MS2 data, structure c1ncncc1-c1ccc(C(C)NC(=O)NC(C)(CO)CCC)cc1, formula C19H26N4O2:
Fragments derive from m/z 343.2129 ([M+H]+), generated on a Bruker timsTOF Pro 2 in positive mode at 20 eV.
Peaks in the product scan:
83.086 74
101.096 23
118.123 999
183.092 371
230.082 304
243.125 231
343.213 103
